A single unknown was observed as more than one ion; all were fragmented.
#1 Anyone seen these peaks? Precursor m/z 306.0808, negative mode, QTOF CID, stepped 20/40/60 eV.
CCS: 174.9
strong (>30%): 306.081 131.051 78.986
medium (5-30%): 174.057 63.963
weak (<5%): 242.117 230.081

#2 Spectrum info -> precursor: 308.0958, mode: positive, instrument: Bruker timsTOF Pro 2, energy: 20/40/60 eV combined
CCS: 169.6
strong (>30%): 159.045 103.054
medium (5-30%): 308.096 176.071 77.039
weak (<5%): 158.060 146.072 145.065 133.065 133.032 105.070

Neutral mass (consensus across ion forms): 307.0881 from 306.0808 as [M-H]-, 307.0885 from 308.0958 as [M+H]+
Q: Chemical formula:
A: C15H17NO4S
Q: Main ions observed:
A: from the [M+H]+ precursor, 176.071 C10H10NO2+; 159.045 C10H7O2+; 105.070 C8H9+; 103.054 C8H7+; 77.039 C6H5+
Q: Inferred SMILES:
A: Cc1cccc2cc(C(=O)NC3(C)CCS(=O)(=O)C3)oc12
Q: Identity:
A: 7-methyl-N-(3-methyl-1,1-dioxo-1lambda6-thiolan-3-yl)-1-benzofuran-2-carboxamide
